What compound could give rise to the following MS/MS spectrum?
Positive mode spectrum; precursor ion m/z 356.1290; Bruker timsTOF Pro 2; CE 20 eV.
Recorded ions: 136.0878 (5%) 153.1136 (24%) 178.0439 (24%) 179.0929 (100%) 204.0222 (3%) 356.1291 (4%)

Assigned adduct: [M+H]+. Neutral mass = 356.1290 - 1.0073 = 355.1217 Da.
Formula: C16H17N7OS, +0.5 ppm, RDBE 12 (one of 79 candidates at 10 ppm).
Taking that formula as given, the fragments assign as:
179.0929 C8H11N4O+, loss of C8H7N3S
178.0439 C8H8N3S+, loss of C8H10N4O
153.1136 C7H13N4+, loss of C9H5N3OS
136.0878 C7H10N3+, loss of C9H8N4OS
Suggested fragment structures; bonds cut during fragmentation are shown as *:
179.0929 *C(=O)NCc1nnc(C2CC2)n1C
178.0439 *Nc1nc(-c2cccnc2)cs1
153.1136 *NCc1nnc(C2CC2)n1C
136.0878 *Cc1nnc(C2CC2)n1C
Pretty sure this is 3-[(5-cyclopropyl-4-methyl-4H-1,2,4-triazol-3-yl)methyl]-1-[4-(pyridin-3-yl)-1,3-thiazol-2-yl]urea, C16H17N7OS, SMILES Cn1c(CNC(=O)Nc2nc(-c3cccnc3)cs2)nnc1C1CC1.
